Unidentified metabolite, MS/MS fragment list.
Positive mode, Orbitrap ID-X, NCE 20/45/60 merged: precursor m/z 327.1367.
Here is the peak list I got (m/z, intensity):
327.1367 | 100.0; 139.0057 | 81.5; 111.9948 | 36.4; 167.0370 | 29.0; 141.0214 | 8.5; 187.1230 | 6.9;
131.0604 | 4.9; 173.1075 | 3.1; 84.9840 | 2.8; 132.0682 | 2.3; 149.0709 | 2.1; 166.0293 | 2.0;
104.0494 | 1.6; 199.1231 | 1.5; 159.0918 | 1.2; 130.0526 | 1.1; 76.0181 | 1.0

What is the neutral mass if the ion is [M+H]+? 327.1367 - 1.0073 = 326.1294 Da.
Even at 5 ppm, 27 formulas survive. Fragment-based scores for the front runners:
C8H17ClF2N10 0.0 ppm, 35%
C18H19ClN4 -1.2 ppm, 99%
C15H22N2O4S -1.9 ppm, 79%
C14H20FN4O2P -4.2 ppm, 100%
C15H20ClFN4O -4.7 ppm, 100%
Tied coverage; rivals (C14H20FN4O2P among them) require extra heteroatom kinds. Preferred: C18H19ClN4, -1.2 ppm, RDBE 11.
Peak-by-peak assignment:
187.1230 C12H15N2+, loss of C6H5ClN2
173.1075 C11H13N2+, loss of C7H7ClN2
167.0370 C8H8ClN2+, loss of C10H12N2
141.0214 C6H6ClN2+, loss of C12H14N2
139.0057 C6H4ClN2+, loss of C12H16N2
131.0604 C8H7N2+, loss of C10H13ClN2
111.9948 C5H3ClN+, loss of C13H17N3
Cleavage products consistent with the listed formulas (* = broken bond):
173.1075 *C(*)n1c(C(C)C)nc2ccccc21
167.0370 *C1CN(c2ccncc2Cl)C1
131.0604 *c1cnccc1N1CC(*)C1
111.9948 *c1ccncc1Cl
Best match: CC(C)c1nc2ccccc2n1C1CN(c2ccncc2Cl)C1 [C18H19ClN4]
